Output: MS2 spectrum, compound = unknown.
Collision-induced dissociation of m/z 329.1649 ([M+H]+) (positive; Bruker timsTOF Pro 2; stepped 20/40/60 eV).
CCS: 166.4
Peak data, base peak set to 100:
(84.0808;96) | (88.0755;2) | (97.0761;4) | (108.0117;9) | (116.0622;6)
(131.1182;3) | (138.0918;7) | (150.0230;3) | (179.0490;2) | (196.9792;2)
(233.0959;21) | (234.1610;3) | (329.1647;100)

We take [M+H]+, so the intact neutral weighs 329.1649 - 1.0073 = 328.1576 Da.
Formula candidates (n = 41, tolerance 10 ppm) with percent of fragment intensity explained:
C14H22ClFN6 -0.7 ppm, 99%
C12H18F2N8O +1.4 ppm, 99%
C14H24N4O3S +2.2 ppm, 99%
C15H17FN8 +4.9 ppm, 99%
C15H25N2O4P +7.4 ppm, 97%
Coverage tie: C14H24N4O3S and C15H17FN8. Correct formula C14H24N4O3S, mass error +2.2 ppm, RDBE 5.
Fragment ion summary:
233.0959 C9H17N2O3S+, loss of C5H8N2
138.0918 C8H12NO+, loss of C6H13N3O2S
108.0117 C2H6NO2S+, loss of C12H19N3O
97.0761 C5H9N2+, loss of C9H16N2O3S
84.0808 C5H10N+, loss of C9H15N3O3S; tetrahydropyridinium (piperidine type)
Give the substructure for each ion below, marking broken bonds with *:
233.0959 *C1CCCN(C(=O)CCNS(C)(=O)=O)C1
138.0918 *CCC(=O)N1CCCC(*)C1
108.0117 *CNS(C)(=O)=O
97.0761 *n1nc(C)cc1C
Name: N-{3-[3-(3,5-dimethyl-1H-pyrazol-1-yl)piperidin-1-yl]-3-oxopropyl}methanesulfonamide; Formula: C14H24N4O3S; SMILES: Cc1cc(C)n(C2CCCN(C(=O)CCNS(C)(=O)=O)C2)n1
